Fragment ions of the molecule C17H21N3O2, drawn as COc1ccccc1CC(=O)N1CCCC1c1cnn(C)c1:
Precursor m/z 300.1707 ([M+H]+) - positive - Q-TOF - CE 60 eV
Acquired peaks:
(70.066,94)  (77.039,55)  (80.050,27)  (83.061,23)  (91.055,1000)  (93.058,92)  (93.070,34)  (94.066,100)  (95.062,255)  (106.066,25)  (108.082,54)  (119.061,58)  (120.069,47)  (121.067,107)  (133.077,62)  (135.092,121)
